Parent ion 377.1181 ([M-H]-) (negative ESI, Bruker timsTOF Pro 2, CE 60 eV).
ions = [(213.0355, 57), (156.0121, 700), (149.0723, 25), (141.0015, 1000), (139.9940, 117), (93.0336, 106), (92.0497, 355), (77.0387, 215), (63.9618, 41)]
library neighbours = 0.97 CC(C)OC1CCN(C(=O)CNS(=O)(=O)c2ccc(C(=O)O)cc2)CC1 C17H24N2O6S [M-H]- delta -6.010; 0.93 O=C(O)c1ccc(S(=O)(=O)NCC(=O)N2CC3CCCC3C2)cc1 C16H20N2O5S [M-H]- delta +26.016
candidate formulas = C18H22N2O5S (+1.1 ppm), C11H19FN8O4S (+5.2 ppm), C19H23O6P (+5.7 ppm); 132 CHNOPSFCl formulas within 10 ppm
formula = C18H22N2O5S
precursor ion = C18H21N2O5S-
smiles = O=C(O)c1ccc(S(=O)(=O)NCC(=O)N2C3CCC2CC2(CC2)C3)cc1
